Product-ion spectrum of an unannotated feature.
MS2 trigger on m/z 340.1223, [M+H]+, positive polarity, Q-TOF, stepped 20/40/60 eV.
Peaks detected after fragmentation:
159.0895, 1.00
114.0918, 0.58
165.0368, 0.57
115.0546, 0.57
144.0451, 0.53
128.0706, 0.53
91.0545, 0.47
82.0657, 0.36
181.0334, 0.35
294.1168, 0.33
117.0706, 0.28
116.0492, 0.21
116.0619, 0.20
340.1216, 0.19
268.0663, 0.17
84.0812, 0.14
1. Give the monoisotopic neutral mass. 339.1140
2. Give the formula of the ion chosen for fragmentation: C16H22NO5S+
3. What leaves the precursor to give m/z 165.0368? C7H13NO4
4. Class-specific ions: 91.0545 = benzyl/tropylium
5. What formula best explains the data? C16H21NO5S
6. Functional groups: carboxylic acid; sulfonamide; benzene ring; morpholine
7. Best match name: 4-(4-cyclopropylbenzenesulfonyl)-6,6-dimethylmorpholine-3-carboxylic acid
8. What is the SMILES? CC1(C)CN(S(=O)(=O)c2ccc(C3CC3)cc2)C(C(=O)O)CO1
